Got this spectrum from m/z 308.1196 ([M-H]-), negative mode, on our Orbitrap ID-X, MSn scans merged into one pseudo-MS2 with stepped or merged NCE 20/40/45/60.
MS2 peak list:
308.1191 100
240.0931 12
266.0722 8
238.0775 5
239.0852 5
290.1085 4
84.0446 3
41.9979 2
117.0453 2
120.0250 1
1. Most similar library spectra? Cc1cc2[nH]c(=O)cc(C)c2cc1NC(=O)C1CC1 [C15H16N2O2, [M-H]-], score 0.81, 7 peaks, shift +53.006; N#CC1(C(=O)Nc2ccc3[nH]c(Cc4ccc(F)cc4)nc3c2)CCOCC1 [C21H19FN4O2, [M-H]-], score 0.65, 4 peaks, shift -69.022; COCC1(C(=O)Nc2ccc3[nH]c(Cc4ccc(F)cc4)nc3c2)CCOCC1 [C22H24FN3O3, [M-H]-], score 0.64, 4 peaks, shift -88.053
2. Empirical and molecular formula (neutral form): C18H16FN3O
3. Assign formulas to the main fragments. 290.1085 C18H13FN3-, 240.0931 C14H11FN3-, 239.0852 C14H10FN3-, 238.0775 C14H9FN3-, 84.0446 C4H6NO-
4. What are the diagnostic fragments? 41.9979 = cyanate
5. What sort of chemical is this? Azoles / Imidazoles
6. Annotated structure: Cc1ccn2c(NC(=O)C3CC3)c(-c3ccc(F)cc3)nc2c1
